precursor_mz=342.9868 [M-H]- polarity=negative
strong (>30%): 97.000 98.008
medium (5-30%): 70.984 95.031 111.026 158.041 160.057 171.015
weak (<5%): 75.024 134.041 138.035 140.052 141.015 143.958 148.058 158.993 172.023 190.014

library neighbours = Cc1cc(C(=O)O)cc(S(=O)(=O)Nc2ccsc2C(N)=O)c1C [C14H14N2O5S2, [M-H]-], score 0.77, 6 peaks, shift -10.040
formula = C12H9FN2O5S2
smiles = NC(=O)c1sccc1NS(=O)(=O)c1cc(F)cc(C(=O)O)c1
instrument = Bruker timsTOF Pro 2
collision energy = 60 eV
ccs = 167.3
